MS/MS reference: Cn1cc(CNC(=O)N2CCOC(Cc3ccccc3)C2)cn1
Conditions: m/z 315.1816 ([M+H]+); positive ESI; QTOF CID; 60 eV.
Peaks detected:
| m/z | rel. int. | ion |
|---|---|---|
| 83.0619 | 12 | C4H7N2+ |
| 91.0551 | 23 | C7H7+ |
| 95.0612 | 100 | C5H7N2+ |
| 115.0544 | 11 | C9H7+ |
| 115.0609 | 2 |  |
| 117.0705 | 13 | C9H9+ |
| 133.0895 | 2 | C9H11N+ |
| 138.0665 | 7 | C6H8N3O+ |
